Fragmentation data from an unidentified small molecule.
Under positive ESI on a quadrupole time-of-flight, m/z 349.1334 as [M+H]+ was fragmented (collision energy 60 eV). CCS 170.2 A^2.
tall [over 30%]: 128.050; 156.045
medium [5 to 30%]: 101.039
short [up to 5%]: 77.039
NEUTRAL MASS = 348.1256
FRAGMENTS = 156.045 C10H6NO+, 128.050 C9H6N+, 77.039 C6H5+
DIAGNOSTIC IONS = 77.039 = phenyl
FORMULA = C16H20N4O3S
RDBE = 9
GROUPS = amide, sulfonamide, benzene ring, pyridine, piperazine
SMILES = CN(C)S(=O)(=O)N1CCN(C(=O)c2cccc3cccnc23)CC1
